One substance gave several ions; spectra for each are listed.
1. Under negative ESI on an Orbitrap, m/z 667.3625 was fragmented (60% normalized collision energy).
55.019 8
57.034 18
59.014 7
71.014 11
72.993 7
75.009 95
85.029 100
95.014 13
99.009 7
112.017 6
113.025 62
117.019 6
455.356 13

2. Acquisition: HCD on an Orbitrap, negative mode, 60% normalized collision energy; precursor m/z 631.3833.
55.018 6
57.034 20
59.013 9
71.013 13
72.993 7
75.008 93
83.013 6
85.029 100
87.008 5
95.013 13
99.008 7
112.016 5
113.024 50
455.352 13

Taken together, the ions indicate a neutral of 632.3931 from 667.3625 as [M+Cl]-; 632.3906 from 631.3833 as [M-H]-.
formula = C36H56O9
fragments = from the [M+Cl]- precursor, 113.025 C5H5O3-; 95.014 C5H3O2-; 85.029 C4H5O2-; 75.009 C2H3O3-; 57.034 C3H5O-
class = Prenol lipids / Terpene glycosides
smiles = CC1(C)CCC2(C(=O)O)CCC3(C)C(=CCC4C5(C)CCC(OC6OC(C(=O)O)C(O)C(O)C6O)C(C)(C)C5CCC43C)C2C1
name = Calenduloside E
reported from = Hedera taurica, Aralia elata, Hedera helix and others
